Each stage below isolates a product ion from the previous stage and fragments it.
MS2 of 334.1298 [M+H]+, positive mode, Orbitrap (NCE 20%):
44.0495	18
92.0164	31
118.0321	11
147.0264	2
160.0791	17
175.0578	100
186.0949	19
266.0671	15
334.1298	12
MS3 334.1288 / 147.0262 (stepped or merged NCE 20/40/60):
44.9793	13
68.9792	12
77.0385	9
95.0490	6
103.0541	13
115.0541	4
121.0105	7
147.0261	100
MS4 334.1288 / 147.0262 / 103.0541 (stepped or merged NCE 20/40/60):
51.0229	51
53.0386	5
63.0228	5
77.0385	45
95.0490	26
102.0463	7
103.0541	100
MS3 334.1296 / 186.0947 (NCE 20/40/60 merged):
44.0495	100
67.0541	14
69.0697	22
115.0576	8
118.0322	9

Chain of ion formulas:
C18H24NOS2+, minus C9H17NOS gives C9H7S+, minus CS gives C8H7+
C18H24NOS2+, minus C9H8S gives C9H16NOS+
Formula	C18H23NOS2
Smiles	CC(Cc1csc2ccccc12)NC(=O)CSC1CCCC1
